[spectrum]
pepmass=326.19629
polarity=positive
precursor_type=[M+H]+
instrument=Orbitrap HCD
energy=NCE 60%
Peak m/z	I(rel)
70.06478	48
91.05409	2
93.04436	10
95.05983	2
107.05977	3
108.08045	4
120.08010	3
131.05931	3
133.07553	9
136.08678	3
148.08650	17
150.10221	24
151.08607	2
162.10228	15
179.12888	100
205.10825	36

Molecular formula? C18H23N5O
Which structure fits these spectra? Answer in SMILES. Cc1ccc(NC(=O)NCc2nccc(N3CCCC3)n2)c(C)c1
